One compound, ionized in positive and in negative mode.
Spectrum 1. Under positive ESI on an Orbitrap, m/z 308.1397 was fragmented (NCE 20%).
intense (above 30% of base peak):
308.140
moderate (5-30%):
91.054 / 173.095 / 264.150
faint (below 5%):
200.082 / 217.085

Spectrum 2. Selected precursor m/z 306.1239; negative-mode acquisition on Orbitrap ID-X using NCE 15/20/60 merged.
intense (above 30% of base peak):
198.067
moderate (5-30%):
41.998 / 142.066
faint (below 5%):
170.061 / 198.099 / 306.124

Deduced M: 307.1324 from 308.1397 as [M+H]+; 307.1312 from 306.1239 as [M-H]-.
formula	C18H17N3O2
fragments	from the [M+H]+ precursor, 264.150 C17H18N3+, 200.082 C11H10N3O+, 91.054 C7H7+
smiles	Cc1cc(NNC(=O)OCc2ccccc2)c2ccccc2n1
name	benzyl 2-(2-methyl-4-quinolinyl)hydrazinecarboxylate
